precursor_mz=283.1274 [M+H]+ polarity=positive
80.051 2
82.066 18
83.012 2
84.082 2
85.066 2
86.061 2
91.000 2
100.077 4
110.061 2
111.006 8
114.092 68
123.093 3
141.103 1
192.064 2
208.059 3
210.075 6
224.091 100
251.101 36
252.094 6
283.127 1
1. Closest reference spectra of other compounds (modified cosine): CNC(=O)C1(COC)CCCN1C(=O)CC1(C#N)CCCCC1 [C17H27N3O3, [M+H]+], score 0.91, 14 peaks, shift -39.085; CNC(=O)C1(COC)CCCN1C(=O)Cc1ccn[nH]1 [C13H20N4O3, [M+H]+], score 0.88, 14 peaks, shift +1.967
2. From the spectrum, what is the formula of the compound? C11H17F3N2O3
3. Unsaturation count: 3
4. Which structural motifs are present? amide, methoxy, pyrrolidine, trifluoromethyl
5. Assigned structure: C(=O)(NC)C1(COC)CCCN1C(=O)CC(F)(F)F
6. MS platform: Bruker timsTOF Pro 2
7. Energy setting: stepped 20/40/60 eV
8. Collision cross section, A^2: 153.0
